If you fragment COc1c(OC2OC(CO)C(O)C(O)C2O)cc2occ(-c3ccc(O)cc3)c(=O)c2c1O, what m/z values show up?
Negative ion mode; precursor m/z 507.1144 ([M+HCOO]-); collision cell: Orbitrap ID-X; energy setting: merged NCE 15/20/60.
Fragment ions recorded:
MID-SIZE PEAKS, 5-30%	240.043, 255.030, 298.048
BIG PEAKS, above 30% of base peak	283.025, 284.033, 299.055, 461.109
